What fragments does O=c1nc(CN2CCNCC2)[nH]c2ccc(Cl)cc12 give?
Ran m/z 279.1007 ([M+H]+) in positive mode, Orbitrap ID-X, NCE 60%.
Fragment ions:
42.0339  0.05, 44.0496  0.14, 56.0495  0.59, 70.0652  0.73, 84.0683  0.12, 99.0918  1.00
